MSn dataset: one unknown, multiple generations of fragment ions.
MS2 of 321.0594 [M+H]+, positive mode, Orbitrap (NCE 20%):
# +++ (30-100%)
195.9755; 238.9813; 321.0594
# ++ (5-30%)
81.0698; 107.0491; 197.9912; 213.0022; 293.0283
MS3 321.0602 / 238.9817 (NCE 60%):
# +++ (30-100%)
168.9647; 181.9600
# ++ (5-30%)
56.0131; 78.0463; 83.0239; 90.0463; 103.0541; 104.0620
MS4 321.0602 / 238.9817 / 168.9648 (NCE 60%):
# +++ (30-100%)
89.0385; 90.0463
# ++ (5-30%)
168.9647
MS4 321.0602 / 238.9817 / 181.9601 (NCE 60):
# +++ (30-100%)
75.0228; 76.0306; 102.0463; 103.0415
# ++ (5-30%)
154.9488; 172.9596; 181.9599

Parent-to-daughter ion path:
C15H18BrN2O+, minus C6H10 gives C9H8BrN2O+, minus C2H3NO gives C7H5BrN+
Formula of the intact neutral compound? C15H17BrN2O. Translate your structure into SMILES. CC(=NNC(=O)C1CC12CCC2)c1ccc(Br)cc1.
